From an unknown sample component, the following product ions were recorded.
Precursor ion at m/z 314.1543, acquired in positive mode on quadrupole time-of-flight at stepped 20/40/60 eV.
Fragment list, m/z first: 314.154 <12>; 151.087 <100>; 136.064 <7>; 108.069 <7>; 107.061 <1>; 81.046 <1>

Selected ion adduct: [M+H]+
Computed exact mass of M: 313.1460
Assign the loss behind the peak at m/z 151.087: C6H13NO2S
Determine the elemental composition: C14H23N3O3S
Substructures: amide; pyrazole
Structure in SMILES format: CC(C)c1cc(C(=O)N2CCS(=O)(=O)C(C)(C)C2)nn1C
